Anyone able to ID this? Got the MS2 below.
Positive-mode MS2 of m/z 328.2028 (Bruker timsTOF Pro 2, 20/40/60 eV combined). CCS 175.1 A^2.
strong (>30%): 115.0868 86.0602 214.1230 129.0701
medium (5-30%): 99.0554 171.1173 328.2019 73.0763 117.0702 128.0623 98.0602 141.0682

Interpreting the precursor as [M+H]+ gives M = 328.2028 - 1.0073, i.e. 327.1955 Da.
Exam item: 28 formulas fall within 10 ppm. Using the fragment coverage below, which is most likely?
C10H27FN7O2P +2.2 ppm, 83%
C19H25N3O2 +2.6 ppm, 98%
C9H26FN9OS -3.0 ppm, 76%
C9H23F2N9O2 +3.8 ppm, 87%
C12H22FN9O +7.3 ppm, 93%
Formula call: C19H25N3O2 | +2.6 ppm | RDBE 9
Breaking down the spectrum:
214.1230 C14H16NO+, loss of C5H10N2O
171.1173 C13H15+, loss of C6H11N3O2
129.0701 C10H9+, loss of C9H17N3O2
115.0868 C5H11N2O+, loss of C14H15NO
99.0554 C4H7N2O+, loss of C15H19NO
86.0602 C4H8NO+, loss of C15H18N2O
73.0763 C3H9N2+, loss of C16H17NO2
Compound: N-({3',4'-dihydro-2'H-spiro[cyclopropane-1,1'-naphthalen]-3-yl}methyl)-5-oxo-1,4-diazepane-1-carboxamide. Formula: C19H25N3O2. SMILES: O=C1CCN(C(=O)NCC2CC23CCCc2ccccc23)CCN1.
